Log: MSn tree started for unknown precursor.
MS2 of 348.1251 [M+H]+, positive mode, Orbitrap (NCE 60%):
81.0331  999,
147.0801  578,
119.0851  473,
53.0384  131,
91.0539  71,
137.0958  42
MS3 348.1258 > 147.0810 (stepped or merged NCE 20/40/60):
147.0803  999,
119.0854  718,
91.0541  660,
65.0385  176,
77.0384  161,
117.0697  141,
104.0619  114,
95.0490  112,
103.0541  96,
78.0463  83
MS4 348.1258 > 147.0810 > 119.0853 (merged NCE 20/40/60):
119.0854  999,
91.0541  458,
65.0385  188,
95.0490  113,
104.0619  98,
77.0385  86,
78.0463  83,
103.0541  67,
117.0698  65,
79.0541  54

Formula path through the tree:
C18H22NO4S+ -(C8H11NO3S)-> C10H11O+ -(CO)-> C9H11+
Formula	C18H21NO4S
Smiles	c1(C)cc(C)c(C(=O)N2CC(S(=O)(=O)Cc3ccco3)C2)c(C)c1
